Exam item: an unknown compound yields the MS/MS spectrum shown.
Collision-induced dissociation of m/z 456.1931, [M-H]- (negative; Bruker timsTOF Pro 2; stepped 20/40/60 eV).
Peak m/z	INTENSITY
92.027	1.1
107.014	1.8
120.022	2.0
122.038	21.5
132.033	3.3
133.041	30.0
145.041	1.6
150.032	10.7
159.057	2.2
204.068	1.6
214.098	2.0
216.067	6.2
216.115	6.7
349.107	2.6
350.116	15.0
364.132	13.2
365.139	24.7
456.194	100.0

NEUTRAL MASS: 457.2002
PRECURSOR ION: C27H26N3O4-
FORMULA: C27H27N3O4
SMILES: COc1cc(C(=O)N2CCC(n3c(=O)[nH]c4ccccc43)CC2)ccc1OCc1ccccc1
